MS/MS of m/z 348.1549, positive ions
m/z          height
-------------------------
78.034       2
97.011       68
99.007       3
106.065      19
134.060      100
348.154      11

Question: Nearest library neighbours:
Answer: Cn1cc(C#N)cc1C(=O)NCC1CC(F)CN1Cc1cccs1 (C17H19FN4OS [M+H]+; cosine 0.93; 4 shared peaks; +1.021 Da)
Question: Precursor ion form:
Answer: [M+H]+
Question: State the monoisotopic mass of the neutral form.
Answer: 347.1468
Question: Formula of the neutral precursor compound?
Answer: C18H22FN3OS
Question: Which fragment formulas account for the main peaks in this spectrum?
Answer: 134.060 C8H8NO+, 106.065 C7H8N+, 97.011 C5H5S+
Question: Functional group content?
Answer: amide, tertiary amine, pyridine, pyrrolidine, thiophene
Question: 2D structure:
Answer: C(NC(=O)CCc1ccccn1)C1CC(F)CN1Cc1cccs1
Question: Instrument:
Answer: Bruker timsTOF Pro 2
Question: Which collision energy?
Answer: stepped 20/40/60 eV
Question: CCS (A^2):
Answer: 179.7
